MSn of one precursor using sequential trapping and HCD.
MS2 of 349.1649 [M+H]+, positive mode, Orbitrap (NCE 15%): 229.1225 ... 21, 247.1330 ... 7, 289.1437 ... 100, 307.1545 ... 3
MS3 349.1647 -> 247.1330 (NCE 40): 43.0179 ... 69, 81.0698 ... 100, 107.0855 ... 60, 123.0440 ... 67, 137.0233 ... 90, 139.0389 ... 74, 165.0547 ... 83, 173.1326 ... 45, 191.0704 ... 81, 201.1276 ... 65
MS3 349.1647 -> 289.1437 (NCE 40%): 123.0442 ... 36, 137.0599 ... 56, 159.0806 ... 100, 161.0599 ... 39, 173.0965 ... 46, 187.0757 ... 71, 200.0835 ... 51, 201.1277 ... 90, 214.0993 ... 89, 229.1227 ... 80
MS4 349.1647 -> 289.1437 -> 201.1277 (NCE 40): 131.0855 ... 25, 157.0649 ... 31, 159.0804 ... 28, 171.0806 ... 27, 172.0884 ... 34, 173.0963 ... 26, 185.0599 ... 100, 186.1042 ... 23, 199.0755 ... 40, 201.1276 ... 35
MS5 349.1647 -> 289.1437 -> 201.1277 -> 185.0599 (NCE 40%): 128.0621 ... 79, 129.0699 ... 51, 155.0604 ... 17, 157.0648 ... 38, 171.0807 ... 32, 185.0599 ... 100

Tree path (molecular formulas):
C19H25O6+ -(C4H6O3)-> C15H19O3+
C19H25O6+ -(C2H4O2)-> C17H21O4+ -(C3H4O3)-> C14H17O+
Q: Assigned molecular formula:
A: C19H24O6
Q: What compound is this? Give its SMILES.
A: CC(=O)OC1CCC(C)C2(C)C(OC(C)=O)c3c(C)coc3C(=O)C12
